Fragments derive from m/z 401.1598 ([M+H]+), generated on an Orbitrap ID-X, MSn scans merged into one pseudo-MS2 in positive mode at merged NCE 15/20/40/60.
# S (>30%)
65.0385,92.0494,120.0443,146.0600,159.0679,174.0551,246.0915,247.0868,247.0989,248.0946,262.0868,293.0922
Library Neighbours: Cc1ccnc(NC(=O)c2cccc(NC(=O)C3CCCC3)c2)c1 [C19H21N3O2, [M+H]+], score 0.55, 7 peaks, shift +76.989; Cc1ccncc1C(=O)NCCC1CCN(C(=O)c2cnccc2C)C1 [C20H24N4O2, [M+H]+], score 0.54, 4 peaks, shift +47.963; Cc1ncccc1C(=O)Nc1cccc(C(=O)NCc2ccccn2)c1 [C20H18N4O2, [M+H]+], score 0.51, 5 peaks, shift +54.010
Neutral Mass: 400.1535
Formula: C23H20N4O3
Precursor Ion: C23H21N4O3+
Fragments: 262.0868 C17H12NO2+, 146.0600 C9H8NO+, 120.0443 C7H6NO+
Groups: phenol; nitro; benzene ring; pyridine
Smiles: Cc1ccnc(NC(c2ccccc2[N+](=O)[O-])c2ccc3ccc(C)nc3c2O)c1
Name: BoNT-IN-1
